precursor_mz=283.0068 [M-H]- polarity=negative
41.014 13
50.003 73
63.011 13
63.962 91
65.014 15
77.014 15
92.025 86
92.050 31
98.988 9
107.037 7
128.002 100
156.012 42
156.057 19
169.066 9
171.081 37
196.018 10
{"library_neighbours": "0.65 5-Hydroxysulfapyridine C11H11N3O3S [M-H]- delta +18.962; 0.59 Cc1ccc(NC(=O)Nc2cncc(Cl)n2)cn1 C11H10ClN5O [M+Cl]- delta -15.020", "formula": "C10H9ClN4O2S", "rdbe": "8", "smiles": "Nc1ccc(S(=O)(=O)Nc2ccc(Cl)nn2)cc1", "name": "Sulfachloropyridazine", "instrument": "Orbitrap ID-X", "collision_energy": "60% (normalized)"}
